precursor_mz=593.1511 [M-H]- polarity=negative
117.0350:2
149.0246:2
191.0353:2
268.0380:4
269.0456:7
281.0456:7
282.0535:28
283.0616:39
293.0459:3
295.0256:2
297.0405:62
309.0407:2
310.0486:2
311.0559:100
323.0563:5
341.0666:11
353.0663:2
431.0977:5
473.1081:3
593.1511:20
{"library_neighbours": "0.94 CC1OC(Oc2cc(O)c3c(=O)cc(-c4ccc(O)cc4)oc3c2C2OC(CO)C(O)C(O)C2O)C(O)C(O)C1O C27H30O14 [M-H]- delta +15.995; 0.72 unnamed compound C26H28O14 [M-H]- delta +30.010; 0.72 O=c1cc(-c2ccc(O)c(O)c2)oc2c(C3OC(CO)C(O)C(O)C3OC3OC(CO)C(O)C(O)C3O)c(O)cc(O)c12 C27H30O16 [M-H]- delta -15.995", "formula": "C27H30O15", "rdbe": "13", "np_class": "Shikimates and Phenylpropanoids; Flavonoids", "groups": "phenol; alcohol; glycoside; benzene ring", "smiles": "O=c1cc(-c2ccc(O)cc2)oc2cc(OC3OC(CO)C(O)C(O)C3O)c(C3OC(CO)C(O)C(O)C3O)c(O)c12", "name": "Saponarin", "reported_from": "Plagiomnium cuspidatum, Hordeum vulgare, Bryonia dioica and others", "instrument": "Orbitrap ID-X", "collision_energy": "merged NCE 20/45/60"}
